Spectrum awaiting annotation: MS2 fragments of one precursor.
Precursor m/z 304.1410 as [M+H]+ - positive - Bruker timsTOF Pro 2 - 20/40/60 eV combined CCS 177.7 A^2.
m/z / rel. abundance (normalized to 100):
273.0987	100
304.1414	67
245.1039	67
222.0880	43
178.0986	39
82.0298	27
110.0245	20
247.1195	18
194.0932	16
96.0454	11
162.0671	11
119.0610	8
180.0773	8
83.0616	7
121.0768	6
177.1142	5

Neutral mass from [M+H]+: 304.1410 - 1.0073 = 303.1337 Da.
29 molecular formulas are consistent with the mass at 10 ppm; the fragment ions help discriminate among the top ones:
C11H18FN5O4 -1.8 ppm, 86%
C14H17N5O3 +1.9 ppm, 100%
C9H18ClN9O +4.7 ppm, 97%
C12H16F3N5O +10.0 ppm, 95%
Going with C14H17N5O3 here - most fragments fit it, +1.9 ppm off, RDBE 9.
Formulas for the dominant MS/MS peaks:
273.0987 C13H13N4O3+, loss of methylamine (CH5N)
247.1195 C12H15N4O2+, loss of C2H3NO
245.1039 C12H13N4O2+, loss of C2H5NO
222.0880 C10H12N3O3+, loss of C4H6N2
178.0986 C9H12N3O+, loss of C5H6N2O2
110.0245 C5H4NO2+, loss of C9H14N4O
82.0298 C4H4NO+, loss of C10H14N4O2
Give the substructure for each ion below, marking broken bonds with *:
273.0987 *C(=O)CC(NC(=O)c1cc(C)no1)C(*)c1ccnn1C
247.1195 *CC(NC(=O)c1cc(C)no1)C(*)c1ccnn1C
245.1039 *CC(NC(=O)c1cc(C)no1)C(*)c1ccnn1C
222.0880 *C1C(NC(=O)c2cc(C)no2)CC(=O)N1C
The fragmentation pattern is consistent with Cc1cc(C(=O)NC2CC(=O)N(C)C2c2ccnn2C)on1, formula C14H17N5O3.
